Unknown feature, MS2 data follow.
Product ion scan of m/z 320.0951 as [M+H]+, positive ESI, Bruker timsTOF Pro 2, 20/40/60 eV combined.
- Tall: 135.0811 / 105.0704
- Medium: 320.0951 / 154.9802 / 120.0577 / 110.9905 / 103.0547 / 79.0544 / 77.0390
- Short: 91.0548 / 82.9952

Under [M+H]+, neutral M equals 320.0951 - 1.0073 = 319.0878 Da.
56 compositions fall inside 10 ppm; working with C16H17NO4S (0.0 ppm; RDBE 9).
Peak-by-peak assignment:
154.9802 C6H3O3S+, loss of C10H15NO
135.0811 C9H11O+, loss of C7H7NO3S
110.9905 C5H3OS+, loss of C11H15NO3
105.0704 C8H9+, loss of C8H9NO4S
103.0547 C8H7+, loss of C8H11NO4S
79.0544 C6H7+, loss of C10H11NO4S
77.0390 C6H5+, loss of C10H13NO4S; phenyl
Fragment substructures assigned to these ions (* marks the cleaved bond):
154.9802 *C(=O)c1ccc(C(=O)O)s1
135.0811 *CCc1ccccc1OC
105.0704 *CCc1ccccc1*
103.0547 *CCc1ccccc1*
Conclusion: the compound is COc1ccccc1CCN(C)C(=O)c1ccc(C(=O)O)s1, formula C16H17NO4S.
Isomers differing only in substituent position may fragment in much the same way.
